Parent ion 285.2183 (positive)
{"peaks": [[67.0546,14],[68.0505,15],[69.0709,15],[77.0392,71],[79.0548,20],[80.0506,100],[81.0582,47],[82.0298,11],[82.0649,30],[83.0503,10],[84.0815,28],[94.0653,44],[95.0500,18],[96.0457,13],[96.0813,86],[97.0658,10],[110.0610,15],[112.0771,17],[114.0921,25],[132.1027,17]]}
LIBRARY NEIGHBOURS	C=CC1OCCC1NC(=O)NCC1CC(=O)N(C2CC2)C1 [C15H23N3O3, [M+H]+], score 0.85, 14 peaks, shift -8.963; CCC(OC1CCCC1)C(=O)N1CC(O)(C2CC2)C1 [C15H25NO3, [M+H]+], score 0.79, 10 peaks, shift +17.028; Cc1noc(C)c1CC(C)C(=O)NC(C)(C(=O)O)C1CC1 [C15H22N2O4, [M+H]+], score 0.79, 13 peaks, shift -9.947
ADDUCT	[M+H]+
CANDIDATE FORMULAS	C15H28N2O3 (+3.6 ppm), C13H25FN6 (-5.1 ppm), C15H28F4 (-5.9 ppm), C8H25FN8O2 (+9.1 ppm), C10H26F2N6O (-9.1 ppm)
FORMULA	C15H28N2O3
GROUPS	alcohol, urea, pyrrolidine
SMILES	CC(C)CC1(CNC(=O)N2CC(CO)C(CO)C2)CC1
INSTRUMENT	Bruker timsTOF Pro 2
COLLISION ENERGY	60 eV
CCS	170.0
